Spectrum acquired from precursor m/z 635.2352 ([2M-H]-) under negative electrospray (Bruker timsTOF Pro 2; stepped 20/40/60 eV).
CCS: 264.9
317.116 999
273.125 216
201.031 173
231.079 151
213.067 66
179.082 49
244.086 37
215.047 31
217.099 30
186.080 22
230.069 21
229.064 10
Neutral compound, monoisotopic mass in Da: 318.1216
Provide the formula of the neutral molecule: C16H18N2O5
Structure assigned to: 2-methyl-5-({[6-(propan-2-yloxy)pyridin-3-yl]formamido}methyl)furan-3-carboxylic acid
Please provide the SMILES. Cc1oc(CNC(=O)c2ccc(OC(C)C)nc2)cc1C(=O)O
